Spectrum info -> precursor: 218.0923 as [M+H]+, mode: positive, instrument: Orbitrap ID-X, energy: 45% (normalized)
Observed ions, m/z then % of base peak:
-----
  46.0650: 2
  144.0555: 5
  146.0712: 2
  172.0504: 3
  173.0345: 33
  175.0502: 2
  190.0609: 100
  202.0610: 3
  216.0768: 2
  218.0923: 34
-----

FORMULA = C11H11N3O2
SMILES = CCNc1ncnc2cc(C(=O)O)ccc12
